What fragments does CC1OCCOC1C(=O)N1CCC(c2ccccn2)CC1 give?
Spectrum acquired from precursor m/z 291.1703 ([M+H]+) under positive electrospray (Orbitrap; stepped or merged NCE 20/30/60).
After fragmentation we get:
291.1703/100 | 101.0595/51 | 57.0333/39 | 163.1228/39 | 146.0963/32 | 263.1752/16 | 189.1021/13 | 45.0334/7
